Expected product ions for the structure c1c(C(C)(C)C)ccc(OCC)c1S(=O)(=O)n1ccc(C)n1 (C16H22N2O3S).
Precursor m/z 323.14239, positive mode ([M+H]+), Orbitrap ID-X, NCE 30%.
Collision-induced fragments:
57.06975; 8 | 139.02115; 7 | 148.08817; 7 | 149.09603; 33 | 151.05748; 7 | 182.03972; 4 | 197.06311; 100 | 223.07901; 5
